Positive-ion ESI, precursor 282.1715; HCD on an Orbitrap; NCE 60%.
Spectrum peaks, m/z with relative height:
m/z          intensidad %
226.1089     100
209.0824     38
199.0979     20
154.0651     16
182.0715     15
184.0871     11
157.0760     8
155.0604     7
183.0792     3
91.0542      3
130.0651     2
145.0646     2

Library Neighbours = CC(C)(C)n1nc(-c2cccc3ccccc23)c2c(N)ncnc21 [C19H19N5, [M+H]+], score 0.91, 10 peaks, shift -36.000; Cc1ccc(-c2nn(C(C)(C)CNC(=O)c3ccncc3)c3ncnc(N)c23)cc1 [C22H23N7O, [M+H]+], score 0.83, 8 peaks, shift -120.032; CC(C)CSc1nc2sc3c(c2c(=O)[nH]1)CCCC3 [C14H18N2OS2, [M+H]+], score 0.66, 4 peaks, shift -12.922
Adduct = [M+H]+
Neutral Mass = 281.1640
Formula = C16H19N5
Fragments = 226.1089 C12H12N5+; 209.0824 C12H9N4+
Class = Organoheterocyclic compounds > Azoles > Pyrazoles
Smiles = Cc1ccc(-c2nn(C(C)(C)C)c3ncnc(N)c23)cc1
